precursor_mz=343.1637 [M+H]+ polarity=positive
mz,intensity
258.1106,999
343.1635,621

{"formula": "C17H21F3N2O2", "fragments": "258.1106 C13H15F3NO+", "rdbe": "7", "groups": "amide; tertiary amine; benzene ring; pyrrolidine; trifluoromethyl", "smiles": "C1(NC(=O)C2CCCN2CCOc2ccc(C(F)(F)F)cc2)CC1", "instrument": "Bruker timsTOF Pro 2", "collision_energy": "20 eV", "ccs": "179.8"}
